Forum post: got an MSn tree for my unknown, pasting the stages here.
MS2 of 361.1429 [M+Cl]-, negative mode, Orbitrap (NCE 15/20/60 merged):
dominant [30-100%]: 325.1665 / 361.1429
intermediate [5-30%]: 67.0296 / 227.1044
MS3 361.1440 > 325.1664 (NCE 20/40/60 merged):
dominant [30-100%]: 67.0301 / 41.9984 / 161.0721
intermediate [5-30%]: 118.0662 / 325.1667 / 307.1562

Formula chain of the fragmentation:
C18H22ClN4O2- -(ClH)-> C18H21N4O2-
{"formula": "C18H22N4O2", "smiles": "O=C(NC1CC(Cn2cccn2)CC1O)c1ccnc2c1CCC2"}
